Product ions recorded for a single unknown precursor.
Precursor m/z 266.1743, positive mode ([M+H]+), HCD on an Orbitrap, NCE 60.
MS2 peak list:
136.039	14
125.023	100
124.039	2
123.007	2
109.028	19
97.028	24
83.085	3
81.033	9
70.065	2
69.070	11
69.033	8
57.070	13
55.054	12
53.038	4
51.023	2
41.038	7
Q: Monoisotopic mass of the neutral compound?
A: 265.1678
Q: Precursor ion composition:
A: C15H24NO3+
Q: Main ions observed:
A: 125.023 C6H5O3+, 109.028 C6H5O2+, 97.028 C5H5O2+
Q: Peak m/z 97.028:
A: C5H5O2+
Q: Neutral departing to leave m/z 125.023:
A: C9H19N
Q: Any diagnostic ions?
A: 57.070 = butyl cation
Q: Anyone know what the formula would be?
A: C15H23NO3
Q: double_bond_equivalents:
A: 5
Q: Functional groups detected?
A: carboxylic acid; tertiary amine; pyrrolidine; furan
Q: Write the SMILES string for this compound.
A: C1(CC(C)(C)C)CCCN1Cc1ccoc1C(=O)O
